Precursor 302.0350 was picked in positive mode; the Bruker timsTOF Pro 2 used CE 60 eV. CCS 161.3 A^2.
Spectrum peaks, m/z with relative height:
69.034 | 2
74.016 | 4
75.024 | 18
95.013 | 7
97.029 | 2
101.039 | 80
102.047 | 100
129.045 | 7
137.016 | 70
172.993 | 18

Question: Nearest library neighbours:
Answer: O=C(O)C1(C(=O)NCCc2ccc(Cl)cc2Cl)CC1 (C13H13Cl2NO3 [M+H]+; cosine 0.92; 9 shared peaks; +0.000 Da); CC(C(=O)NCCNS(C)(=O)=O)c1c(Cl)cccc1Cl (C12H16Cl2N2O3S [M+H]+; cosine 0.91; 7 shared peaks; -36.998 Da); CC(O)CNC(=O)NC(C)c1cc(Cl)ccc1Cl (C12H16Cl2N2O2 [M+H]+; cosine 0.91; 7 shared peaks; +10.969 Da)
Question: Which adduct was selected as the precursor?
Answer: [M+H]+
Question: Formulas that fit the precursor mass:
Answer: C13H13Cl2NO3 (+1.6 ppm), C7H14Cl2N5O2P (+5.0 ppm), C16H9ClFNO2 (-9.5 ppm), C11H12Cl2F3NO (+9.7 ppm); 59 CHNOPSFCl formulas within 10 ppm
Question: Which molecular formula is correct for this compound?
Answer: C13H13Cl2NO3
Question: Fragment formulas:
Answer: 172.993 C8H7Cl2+; 137.016 C8H6Cl+; 102.047 C8H6+; 101.039 C8H5+; 75.024 C6H3+
Question: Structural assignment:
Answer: O=C(O)C1(C(=O)NCCc2c(Cl)cccc2Cl)CC1
